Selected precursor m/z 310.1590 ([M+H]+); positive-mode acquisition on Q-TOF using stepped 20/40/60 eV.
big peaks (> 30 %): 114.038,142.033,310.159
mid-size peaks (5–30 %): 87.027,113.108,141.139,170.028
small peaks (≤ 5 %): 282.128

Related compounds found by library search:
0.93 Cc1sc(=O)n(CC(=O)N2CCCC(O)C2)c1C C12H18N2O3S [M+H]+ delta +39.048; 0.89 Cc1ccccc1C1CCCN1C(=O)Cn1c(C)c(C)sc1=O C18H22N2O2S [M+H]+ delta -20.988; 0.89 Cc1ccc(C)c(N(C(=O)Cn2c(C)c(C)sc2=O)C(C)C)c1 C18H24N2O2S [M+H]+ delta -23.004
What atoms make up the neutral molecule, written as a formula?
C15H23N3O2S
Canonical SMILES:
Cc1sc(=O)n(CC(=O)N2CCC(N3CCCC3)C2)c1C
